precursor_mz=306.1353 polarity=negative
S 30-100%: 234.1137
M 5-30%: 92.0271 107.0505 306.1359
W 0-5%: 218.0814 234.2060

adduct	[M-H]-
candidate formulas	C9H21N7O3S (-0.3 ppm), C16H21NO5 (+2.0 ppm), C14H23F2NO2S (+2.7 ppm), C17H22FNOS (+6.4 ppm), C9H18FN7O4 (+7.0 ppm); 24 CHNOPSFCl formulas within 10 ppm
formula	C16H21NO5
precursor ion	C16H20NO5-
fragments	234.1137 C13H16NO3-; 107.0505 C7H7O-; 92.0271 C6H4O-
smiles	COc1cccc(C(=O)N(CCC(=O)O)C2CCOCC2)c1
instrument	Bruker timsTOF Pro 2
collision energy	stepped 20/40/60 eV
ccs	173.7
